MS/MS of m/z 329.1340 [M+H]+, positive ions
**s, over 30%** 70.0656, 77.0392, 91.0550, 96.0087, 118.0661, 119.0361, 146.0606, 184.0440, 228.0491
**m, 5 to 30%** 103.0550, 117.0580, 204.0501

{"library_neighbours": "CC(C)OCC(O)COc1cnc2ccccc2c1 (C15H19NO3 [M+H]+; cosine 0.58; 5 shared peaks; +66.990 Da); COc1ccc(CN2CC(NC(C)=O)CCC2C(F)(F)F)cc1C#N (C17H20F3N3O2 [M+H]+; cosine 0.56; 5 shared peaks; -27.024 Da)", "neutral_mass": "328.1259", "formula": "C13H15F3N6O", "fragments": "228.0491 C8H5F3N5+, 204.0501 C6H5F3N5+, 70.0656 C4H8N+", "groups": "amide, pyrrolidine, imidazole, pyrimidine, trifluoromethyl", "smiles": "CCC(=O)N1CCC(Nc2nc(C(F)(F)F)nc3[nH]cnc23)C1", "instrument": "Bruker timsTOF Pro 2", "collision_energy": "60 eV", "ccs": "165.4"}
